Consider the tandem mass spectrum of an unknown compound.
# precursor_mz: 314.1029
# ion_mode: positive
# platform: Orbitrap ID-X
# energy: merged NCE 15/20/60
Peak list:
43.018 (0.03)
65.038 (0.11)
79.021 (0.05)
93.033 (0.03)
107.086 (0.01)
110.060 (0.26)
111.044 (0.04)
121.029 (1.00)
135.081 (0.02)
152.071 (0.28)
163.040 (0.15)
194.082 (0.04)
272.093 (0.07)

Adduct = [M+H]+
Formula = C17H15NO5
Smiles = c12ccccc1C(=O)OC(C)(Oc1ccc(NC(C)=O)cc1)O2
Name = Parcetasal
